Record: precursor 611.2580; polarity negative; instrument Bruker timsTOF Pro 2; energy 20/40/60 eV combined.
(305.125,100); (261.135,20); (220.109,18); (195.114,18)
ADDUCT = [2M-H]-
FORMULA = C14H18N4O4
PRECURSOR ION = C28H35N8O8-
RDBE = 8
SMILES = C1CCCC1N1CC(C(=O)Nc2cc(C(=O)O)n[nH]2)CC1=O
